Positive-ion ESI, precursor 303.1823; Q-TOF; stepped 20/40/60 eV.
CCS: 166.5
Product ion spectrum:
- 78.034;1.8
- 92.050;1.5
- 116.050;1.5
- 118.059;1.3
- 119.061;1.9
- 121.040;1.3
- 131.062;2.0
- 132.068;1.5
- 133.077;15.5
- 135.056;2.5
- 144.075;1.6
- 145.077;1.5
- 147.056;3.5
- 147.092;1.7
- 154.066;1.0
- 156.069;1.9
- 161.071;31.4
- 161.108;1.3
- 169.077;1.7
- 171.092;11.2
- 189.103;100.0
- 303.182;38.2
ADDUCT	[M+H]+
NEUTRAL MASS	302.1743
FORMULA	C16H22N4O2
FRAGMENTS	189.103 C11H13N2O+; 161.071 C9H9N2O+; 133.077 C8H9N2+
SMILES	C1CCCN(c2ncccc2C(=O)N2CCC(C(N)=O)C2)C1
